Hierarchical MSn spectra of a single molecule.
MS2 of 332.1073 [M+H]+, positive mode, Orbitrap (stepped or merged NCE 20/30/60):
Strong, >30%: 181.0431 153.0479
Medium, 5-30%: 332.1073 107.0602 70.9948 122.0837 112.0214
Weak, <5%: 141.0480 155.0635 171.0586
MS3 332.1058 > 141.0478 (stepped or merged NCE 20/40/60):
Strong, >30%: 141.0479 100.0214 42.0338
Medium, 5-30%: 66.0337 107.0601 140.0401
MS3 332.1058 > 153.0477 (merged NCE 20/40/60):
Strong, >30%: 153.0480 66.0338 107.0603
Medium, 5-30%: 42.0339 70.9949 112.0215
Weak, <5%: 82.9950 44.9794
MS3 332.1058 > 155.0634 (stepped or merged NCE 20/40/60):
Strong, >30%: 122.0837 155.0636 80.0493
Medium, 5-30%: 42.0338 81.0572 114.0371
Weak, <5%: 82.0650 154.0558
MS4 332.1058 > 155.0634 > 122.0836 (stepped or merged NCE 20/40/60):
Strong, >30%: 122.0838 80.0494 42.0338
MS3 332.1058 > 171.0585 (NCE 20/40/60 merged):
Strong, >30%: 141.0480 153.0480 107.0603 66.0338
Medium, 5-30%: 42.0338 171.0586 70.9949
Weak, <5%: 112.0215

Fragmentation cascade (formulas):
C16H18N3O3S+ -(C10H9NO3)-> C6H9N2S+
C16H18N3O3S+ -(C9H9NO3)-> C7H9N2S+
C16H18N3O3S+ -(C9H7NO3)-> C7H11N2S+ -(HS)-> C7H10N2+
Question: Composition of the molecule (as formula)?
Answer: C16H17N3O3S
Question: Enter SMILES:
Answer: COC(=O)c1cccc(NC(=O)CSc2cc(C)nc(C)n2)c1
